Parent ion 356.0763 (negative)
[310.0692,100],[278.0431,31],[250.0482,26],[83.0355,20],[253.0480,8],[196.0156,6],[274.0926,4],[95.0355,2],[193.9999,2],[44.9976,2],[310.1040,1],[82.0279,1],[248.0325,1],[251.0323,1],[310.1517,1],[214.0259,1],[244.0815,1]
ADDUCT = [M+HCOO]-
NEUTRAL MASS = 311.0785
FORMULA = C12H14ClN5O3
PRECURSOR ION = C13H15ClN5O5-
SMILES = COc1cc(CNc2ncn[nH]2)cc(Cl)c1OCC(N)=O
INSTRUMENT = Orbitrap ID-X
COLLISION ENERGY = NCE 20%
